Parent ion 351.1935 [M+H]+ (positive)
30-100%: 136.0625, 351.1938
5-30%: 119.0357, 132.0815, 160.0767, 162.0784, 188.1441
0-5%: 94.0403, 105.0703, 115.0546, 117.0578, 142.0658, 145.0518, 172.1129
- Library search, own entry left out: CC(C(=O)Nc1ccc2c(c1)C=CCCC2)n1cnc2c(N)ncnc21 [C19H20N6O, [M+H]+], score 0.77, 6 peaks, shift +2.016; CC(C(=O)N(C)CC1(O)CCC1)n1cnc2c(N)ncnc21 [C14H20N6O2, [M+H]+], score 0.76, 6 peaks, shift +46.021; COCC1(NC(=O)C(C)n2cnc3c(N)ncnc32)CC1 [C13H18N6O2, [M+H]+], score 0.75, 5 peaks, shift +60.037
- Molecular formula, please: C19H22N6O
- Which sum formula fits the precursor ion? C19H23N6O+
- Fragment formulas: 188.1441 C13H18N+, 162.0784 C7H8N5+, 160.0767 C10H10NO+, 136.0625 C5H6N5+, 132.0815 C9H10N+, 119.0357 C5H3N4+
- Anyone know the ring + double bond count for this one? 12
- Predicted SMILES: CC(C(=O)Nc1ccc2c(c1)CCCCC2)n1cnc2c(N)ncnc21
- MS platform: Bruker timsTOF Pro 2
- Collision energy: 20/40/60 eV combined
- Collision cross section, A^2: 198.3
